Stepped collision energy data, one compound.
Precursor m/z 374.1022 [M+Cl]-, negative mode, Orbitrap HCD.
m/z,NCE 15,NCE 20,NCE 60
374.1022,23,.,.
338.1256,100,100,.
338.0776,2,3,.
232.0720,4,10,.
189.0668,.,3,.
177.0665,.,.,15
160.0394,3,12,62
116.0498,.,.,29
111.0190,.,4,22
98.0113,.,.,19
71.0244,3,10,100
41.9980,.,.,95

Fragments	338.1256 C17H16N5O3-; 177.0665 C9H9N2O2-; 41.9980 CNO-
Formula	C17H17N5O3
Smiles	Cn1cccc1-c1noc(CNC(=O)CNC(=O)c2ccccc2)n1
